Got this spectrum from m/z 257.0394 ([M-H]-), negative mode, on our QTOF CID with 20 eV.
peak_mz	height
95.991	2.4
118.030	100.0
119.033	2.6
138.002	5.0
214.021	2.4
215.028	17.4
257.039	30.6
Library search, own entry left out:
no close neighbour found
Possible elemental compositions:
C8H13F2O5P (-0.7 ppm), C13H10N2O2S (+1.5 ppm), C7H12F2N2O4S (-7.4 ppm); 34 CHNOPSFCl formulas within 10 ppm
Proposed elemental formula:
C13H10N2O2S
Label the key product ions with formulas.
215.028 C11H7N2OS-
Inferred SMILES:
Cc1oncc1-c1csc(-c2ccccc2O)n1
Compound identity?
2-[4-(5-methyl-1,2-oxazol-4-yl)-1,3-thiazol-2-yl]phenol
